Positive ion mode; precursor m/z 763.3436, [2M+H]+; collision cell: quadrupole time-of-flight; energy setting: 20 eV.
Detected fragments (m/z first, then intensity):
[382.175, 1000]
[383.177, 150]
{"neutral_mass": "381.1664", "formula": "C19H22F3N3O2", "precursor_ion": "C38H45F6N6O4+"}
